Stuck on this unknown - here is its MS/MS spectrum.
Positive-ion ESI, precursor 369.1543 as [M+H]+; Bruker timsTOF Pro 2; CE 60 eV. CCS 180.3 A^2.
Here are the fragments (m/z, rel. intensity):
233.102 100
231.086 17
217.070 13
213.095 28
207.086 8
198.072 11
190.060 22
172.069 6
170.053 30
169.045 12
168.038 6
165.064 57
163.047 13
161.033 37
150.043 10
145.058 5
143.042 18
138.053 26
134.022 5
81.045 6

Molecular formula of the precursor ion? C17H20F3N4O2+
Base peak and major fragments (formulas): 233.102 C9H12F3N4+; 170.053 C7H6F2N3+; 161.033 C6H4F3N2+
Can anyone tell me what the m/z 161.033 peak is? C6H4F3N2+
Identify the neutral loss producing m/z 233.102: C8H8O2
What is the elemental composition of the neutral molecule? C17H19F3N4O2
Index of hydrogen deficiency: 9
Please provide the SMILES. O(C)c1ccc2c(c1)OCCN(c1nc(N(C)C)cc(C(F)(F)F)n1)C2
